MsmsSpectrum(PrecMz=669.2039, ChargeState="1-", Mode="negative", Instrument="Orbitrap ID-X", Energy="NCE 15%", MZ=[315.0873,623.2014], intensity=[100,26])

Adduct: [M+HCOO]-
Neutral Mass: 624.2054
Formula: C29H36O15
Name: Methyl hesperidin
Smiles: COc1ccc(C2CC(=O)c3c(O)cc(OC4OC(COC5OC(C)C(O)C(O)C5O)C(O)C(O)C4O)cc3O2)cc1OC
